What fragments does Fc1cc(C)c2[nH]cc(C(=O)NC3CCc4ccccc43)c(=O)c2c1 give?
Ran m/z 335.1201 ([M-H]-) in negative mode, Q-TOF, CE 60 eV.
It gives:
147.050 (0.18) / 156.046 (0.05) / 161.028 (0.05) / 175.044 (0.49) / 176.052 (1.00) / 200.040 (0.02) / 201.047 (0.15)
